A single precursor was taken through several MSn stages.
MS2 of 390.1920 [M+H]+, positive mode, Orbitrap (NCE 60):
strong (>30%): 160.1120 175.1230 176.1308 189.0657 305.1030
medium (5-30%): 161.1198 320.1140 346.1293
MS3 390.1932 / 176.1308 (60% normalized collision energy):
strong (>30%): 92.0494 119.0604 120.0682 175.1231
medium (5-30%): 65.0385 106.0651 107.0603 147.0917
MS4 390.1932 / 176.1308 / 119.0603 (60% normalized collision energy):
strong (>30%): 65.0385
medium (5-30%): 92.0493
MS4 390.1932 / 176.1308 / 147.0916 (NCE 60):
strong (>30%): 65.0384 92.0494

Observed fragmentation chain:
C22H24N5O2+, minus C11H8N3O2 gives C11H16N2+, minus C4H9 gives C7H7N2+
C22H24N5O2+, minus C11H8N3O2 gives C11H16N2+, minus C2H5 gives C9H11N2+
Which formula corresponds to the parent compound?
C22H23N5O2
Candidate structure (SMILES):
O=C(O)c1cccc(Nc2ccnc(Nc3ccc(N4CCCCC4)cc3)n2)c1
